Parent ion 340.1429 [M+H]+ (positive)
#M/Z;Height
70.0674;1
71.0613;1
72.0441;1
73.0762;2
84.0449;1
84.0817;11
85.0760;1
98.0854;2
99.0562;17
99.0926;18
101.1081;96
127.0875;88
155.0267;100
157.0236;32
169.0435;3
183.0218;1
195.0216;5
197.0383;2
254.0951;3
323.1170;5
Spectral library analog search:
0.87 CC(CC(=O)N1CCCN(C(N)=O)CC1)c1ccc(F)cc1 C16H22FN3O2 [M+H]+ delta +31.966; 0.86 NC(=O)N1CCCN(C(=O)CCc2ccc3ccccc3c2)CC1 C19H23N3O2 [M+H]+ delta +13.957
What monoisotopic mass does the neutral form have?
339.1350
Write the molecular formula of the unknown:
C16H22ClN3O3
Interpreted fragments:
155.0267 C8H8ClO+, 127.0875 C6H11N2O+, 101.1081 C5H13N2+
Structure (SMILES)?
COc1ccc(CCC(=O)N2CCCN(C(N)=O)CC2)cc1Cl
Give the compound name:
4-[3-(3-chloro-4-methoxyphenyl)propanoyl]-1,4-diazepane-1-carboxamide
MS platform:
Bruker timsTOF Pro 2
CE:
40 eV
CCS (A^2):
167.2
